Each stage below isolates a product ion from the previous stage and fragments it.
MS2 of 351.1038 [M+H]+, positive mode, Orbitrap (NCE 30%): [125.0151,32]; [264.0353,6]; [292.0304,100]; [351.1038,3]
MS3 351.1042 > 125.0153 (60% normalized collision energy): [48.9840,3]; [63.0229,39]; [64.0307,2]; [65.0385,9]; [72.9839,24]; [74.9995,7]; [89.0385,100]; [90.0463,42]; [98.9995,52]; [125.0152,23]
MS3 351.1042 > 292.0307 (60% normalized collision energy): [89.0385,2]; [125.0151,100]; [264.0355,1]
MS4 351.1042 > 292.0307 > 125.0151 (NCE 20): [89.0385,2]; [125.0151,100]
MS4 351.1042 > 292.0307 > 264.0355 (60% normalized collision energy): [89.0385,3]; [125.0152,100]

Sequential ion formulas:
C16H20ClN4OS+ -(C9H14N4OS)-> C7H6Cl+
C16H20ClN4OS+ -(C3H9N)-> C13H11ClN3OS+ -(C6H5N3OS)-> C7H6Cl+
C16H20ClN4OS+ -(C3H9N)-> C13H11ClN3OS+ -(CO)-> C12H11ClN3S+
What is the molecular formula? C16H19ClN4OS. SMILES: CCCNC(=O)CSc1cc(NCc2ccc(Cl)cc2)ncn1.
